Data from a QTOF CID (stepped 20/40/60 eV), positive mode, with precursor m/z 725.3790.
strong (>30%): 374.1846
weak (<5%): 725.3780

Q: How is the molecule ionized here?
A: [2M+Na]+
Q: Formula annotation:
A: C21H25N3O2
Q: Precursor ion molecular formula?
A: C42H50N6NaO4+
Q: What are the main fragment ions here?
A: 374.1846 C21H25N3NaO2+
Q: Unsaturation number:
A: 11
